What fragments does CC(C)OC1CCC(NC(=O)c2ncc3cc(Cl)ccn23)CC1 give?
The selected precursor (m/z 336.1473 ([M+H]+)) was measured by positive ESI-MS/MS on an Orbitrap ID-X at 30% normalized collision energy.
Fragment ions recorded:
S (>30%) at m/z 81.0698 [C6H9+] 196.0270 [C8H7ClN3O+] 197.0111.
M (5-30%) at m/z 179.0008 [C8H4ClN2O+] 276.0898 [C14H15ClN3O+].
W (<5%) at m/z 79.0541 [C6H7+].
